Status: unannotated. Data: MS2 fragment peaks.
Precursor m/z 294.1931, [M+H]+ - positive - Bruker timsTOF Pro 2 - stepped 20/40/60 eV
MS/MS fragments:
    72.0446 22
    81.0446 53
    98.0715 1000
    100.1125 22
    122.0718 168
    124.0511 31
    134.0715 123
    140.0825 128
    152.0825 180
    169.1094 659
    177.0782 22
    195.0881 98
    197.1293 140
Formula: C14H23N5O2. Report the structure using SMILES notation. Cn1ccc(NC(=O)CCNC(=O)NC2CCCCC2)n1.
